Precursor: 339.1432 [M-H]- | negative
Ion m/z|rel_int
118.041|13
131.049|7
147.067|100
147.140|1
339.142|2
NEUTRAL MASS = 340.1511
CANDIDATE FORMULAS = C16H19F3N4O (-1.8 ppm), C15H23F3O5 (+2.1 ppm), C21H24O2S (+2.3 ppm); 55 CHNOPSFCl formulas within 10 ppm
FORMULA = C16H19F3N4O
PRECURSOR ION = C16H18F3N4O-
FRAGMENTS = 147.067 C7H7N4-, 118.041 C6H4N3-
SMILES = O=C(CC1CCC(C(F)(F)F)CC1)NCc1nc2cccnc2[nH]1
INSTRUMENT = Bruker timsTOF Pro 2
COLLISION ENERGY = 40 eV
CCS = 182.7
